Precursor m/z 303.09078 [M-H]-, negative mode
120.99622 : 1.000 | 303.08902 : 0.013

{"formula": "C13H20O6S", "fragments": "120.99622 C3H5O3S-", "rdbe": "4", "class": "Lipids and lipid-like molecules > Fatty Acyls > Fatty acids and conjugates", "smiles": "C1CC(C)OC(=O)CCC(SCC(O)C(=O)O)CC1=O", "instrument": "Orbitrap ID-X", "collision_energy": "NCE 15%"}
